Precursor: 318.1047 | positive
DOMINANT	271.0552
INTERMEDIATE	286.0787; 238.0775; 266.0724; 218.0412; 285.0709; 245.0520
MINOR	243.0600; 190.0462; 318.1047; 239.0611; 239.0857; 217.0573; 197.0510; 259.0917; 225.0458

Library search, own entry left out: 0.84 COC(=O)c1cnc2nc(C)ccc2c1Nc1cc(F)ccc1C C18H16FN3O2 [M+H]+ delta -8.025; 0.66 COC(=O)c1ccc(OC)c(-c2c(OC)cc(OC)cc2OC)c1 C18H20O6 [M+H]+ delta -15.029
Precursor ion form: [M+H]+
Suggest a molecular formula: C16H13F2N3O2
Which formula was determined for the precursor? C16H14F2N3O2+
Can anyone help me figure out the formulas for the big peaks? 286.0787 C15H10F2N3O+; 266.0724 C15H9FN3O+; 238.0775 C14H9FN3+
SMILES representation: Fc1c(Nc2ccccc2F)c(C(=O)OC)cc2c1ncn2C
MS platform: Orbitrap ID-X
Which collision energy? NCE 60
